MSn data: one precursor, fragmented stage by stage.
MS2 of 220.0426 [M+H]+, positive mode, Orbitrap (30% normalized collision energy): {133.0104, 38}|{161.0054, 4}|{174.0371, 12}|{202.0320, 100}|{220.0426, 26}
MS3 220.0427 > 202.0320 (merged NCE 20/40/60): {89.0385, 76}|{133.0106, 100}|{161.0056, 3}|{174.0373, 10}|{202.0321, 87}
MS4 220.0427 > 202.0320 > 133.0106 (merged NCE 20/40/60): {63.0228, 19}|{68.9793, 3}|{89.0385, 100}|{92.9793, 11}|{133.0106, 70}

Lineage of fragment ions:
C11H10NO2S+ -(H2O)-> C11H8NOS+
What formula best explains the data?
C11H9NO2S
Candidate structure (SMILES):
Cc1nc(-c2ccccc2)c(C(=O)O)s1
Library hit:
2-methyl-4-phenyl-1,3-thiazole-5-carboxylic Acid
